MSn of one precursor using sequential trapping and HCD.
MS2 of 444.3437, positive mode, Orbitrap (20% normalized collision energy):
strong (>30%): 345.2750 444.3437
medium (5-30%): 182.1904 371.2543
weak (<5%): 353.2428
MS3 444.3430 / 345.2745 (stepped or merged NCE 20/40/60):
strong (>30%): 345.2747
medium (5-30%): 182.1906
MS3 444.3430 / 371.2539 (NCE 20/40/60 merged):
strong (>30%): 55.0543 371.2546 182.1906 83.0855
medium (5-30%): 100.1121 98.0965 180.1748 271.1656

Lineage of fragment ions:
C23H46N3O5+, minus C5H9NO gives C18H37N2O4+
C23H46N3O5+, minus C4H11N gives C19H35N2O5+
What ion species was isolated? [M+H]+
Determine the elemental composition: C23H45N3O5
Deduced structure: CC(C)(C)NC(=O)N(CCCCCCN1CC(O)C(O)C(O)C1CO)C1CCCCC1
